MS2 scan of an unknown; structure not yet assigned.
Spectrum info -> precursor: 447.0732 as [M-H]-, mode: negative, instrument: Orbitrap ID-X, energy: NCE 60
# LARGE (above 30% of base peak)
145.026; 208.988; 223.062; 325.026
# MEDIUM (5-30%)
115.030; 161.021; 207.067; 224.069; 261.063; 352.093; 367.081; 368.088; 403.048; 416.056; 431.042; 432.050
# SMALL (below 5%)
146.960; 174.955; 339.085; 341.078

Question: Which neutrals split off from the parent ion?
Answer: CH3 (a methyl radical) to 432.050
Question: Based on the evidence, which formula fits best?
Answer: C20H15F3N4O3S
Question: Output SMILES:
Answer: COc1ccc2nc(-c3ccc(NS(=O)(=O)c4cccc(C(F)(F)F)c4)cc3)cn2n1
